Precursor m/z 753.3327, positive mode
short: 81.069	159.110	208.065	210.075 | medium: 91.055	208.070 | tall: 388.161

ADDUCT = [2M+Na]+
FORMULA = C19H22F3N3O
FRAGMENTS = 388.161 C19H22F3N3NaO+
GROUPS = amide, benzene ring, pyrazole, trifluoromethyl
SMILES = CN(C(=O)Cn1ccc(C(F)(F)F)n1)C1CCC(c2ccccc2)CC1
INSTRUMENT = Bruker timsTOF Pro 2
COLLISION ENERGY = 60 eV
CCS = 274.8
